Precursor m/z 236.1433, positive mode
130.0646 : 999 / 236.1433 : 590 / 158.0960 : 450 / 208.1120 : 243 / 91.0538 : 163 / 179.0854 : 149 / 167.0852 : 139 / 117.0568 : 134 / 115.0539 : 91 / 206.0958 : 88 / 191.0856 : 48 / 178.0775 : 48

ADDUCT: [M+H-H2O]+
FORMULA: C17H19NO
FRAGMENTS: 208.1120 C15H14N+, 158.0960 C11H12N+, 130.0646 C9H8N+
NEUTRAL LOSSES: C2H4 (ethylene) to 208.1120, C6H6 (benzene) to 158.0960
SMILES: OC(c1ccccc1)(c1ccccc1)C1CCCN1
INSTRUMENT: Orbitrap ID-X
COLLISION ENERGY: 45% (normalized)
